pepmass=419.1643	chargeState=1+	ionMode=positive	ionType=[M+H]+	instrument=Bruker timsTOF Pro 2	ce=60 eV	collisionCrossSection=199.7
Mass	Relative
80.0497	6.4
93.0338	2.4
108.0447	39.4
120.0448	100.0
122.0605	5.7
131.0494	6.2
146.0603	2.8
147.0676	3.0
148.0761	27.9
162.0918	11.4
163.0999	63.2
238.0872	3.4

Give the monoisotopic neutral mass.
418.1562
Report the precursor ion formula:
C21H27N2O5S+
Which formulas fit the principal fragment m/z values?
163.0999 C10H13NO+, 162.0918 C10H12NO+, 148.0761 C9H10NO+, 131.0494 C9H7O+, 122.0605 C7H8NO+, 120.0448 C7H6NO+, 108.0447 C6H6NO+, 80.0497 C5H6N+
Looking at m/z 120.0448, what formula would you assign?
C7H6NO+
For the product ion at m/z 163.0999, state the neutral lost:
C11H14NO4S
What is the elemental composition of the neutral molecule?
C21H26N2O5S
Index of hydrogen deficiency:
10
Which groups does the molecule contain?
amide; methoxy; aniline nitrogen; sulfonamide; benzene ring
What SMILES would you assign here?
c1(OC)ccc(CCNC(C)=O)cc1S(=O)(=O)N1CC(C)(C)Oc2ccccc21
